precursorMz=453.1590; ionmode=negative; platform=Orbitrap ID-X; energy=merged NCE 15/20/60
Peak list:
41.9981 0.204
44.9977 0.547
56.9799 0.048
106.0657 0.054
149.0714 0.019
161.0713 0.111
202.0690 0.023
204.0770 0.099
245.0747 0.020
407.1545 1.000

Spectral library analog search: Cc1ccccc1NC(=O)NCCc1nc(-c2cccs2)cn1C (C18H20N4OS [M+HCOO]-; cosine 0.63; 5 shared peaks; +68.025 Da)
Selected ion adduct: [M+HCOO]-
So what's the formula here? C22H24N4O2S
Formula, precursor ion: C23H25N4O4S-
Peak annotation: 407.1545 C22H23N4O2S-, 204.0770 C10H10N3O2-, 161.0713 C9H9N2O-, 41.9981 CNO-
Diagnostic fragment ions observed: 41.9981 = cyanate
SMILES: CC(C)c1ccc(-c2nc(C(=O)NCCC(=O)NCc3cccnc3)cs2)cc1
